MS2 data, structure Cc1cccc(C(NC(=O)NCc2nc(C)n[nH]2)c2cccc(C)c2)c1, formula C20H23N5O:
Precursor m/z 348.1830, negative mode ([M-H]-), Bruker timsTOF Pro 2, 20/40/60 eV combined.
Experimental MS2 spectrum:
82.041 5 C3H4N3-
95.049 8
111.068 100 C4H7N4-
348.183 3 C20H22N5O-
Ion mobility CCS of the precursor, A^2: 204.7
